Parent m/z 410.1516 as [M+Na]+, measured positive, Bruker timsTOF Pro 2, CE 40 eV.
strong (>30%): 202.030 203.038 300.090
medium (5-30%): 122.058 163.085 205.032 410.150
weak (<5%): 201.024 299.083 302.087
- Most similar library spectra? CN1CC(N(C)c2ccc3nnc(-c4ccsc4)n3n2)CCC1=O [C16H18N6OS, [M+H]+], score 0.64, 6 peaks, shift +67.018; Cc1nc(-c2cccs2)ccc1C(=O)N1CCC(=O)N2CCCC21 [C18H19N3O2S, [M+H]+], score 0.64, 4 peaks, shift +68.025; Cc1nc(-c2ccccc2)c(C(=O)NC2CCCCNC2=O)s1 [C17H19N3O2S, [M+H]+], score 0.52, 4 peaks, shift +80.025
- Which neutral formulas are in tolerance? C20H25N3O3S (+1.9 ppm), C10H23F2N9O3S (+2.9 ppm), C14H25ClF3N5O2 (-6.5 ppm); 94 CHNOPSFCl formulas within 10 ppm
- Write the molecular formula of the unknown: C20H25N3O3S
- Proposed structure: c1cccc(C(=O)NCCC(=O)N2CCCC2)c1SCc1c(C)noc1C
- Compound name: 2-{[(3,5-dimethyl-1,2-oxazol-4-yl)methyl]sulfanyl}-N-[3-oxo-3-(pyrrolidin-1-yl)propyl]benzamide
